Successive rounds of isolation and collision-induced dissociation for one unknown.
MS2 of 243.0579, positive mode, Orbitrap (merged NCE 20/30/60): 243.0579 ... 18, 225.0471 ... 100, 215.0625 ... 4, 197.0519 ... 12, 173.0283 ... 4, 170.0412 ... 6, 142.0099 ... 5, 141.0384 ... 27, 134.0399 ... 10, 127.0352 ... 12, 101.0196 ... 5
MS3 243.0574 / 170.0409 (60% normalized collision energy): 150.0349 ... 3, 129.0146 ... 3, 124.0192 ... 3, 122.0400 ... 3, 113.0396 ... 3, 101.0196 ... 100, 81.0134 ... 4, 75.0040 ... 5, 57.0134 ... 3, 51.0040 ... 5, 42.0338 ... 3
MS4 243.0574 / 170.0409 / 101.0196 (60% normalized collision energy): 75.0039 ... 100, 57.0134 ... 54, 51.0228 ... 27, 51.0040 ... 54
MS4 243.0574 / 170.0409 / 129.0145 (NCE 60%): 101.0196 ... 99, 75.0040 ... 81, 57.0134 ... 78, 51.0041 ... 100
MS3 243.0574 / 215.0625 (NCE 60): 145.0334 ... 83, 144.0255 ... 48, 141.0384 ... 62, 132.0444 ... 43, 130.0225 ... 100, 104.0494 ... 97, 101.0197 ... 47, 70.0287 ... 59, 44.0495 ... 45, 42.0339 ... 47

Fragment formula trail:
C10H9F2N2O3+, minus C2H3NO2 gives C8H6F2NO+, minus C2H3N gives C6H3F2O+
C10H9F2N2O3+, minus CO gives C9H9F2N2O2+
1. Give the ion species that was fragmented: [M+H]+
2. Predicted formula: C10H8F2N2O3
3. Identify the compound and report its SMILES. O=C(O)c1cc(N2CCNC2=O)c(F)cc1F
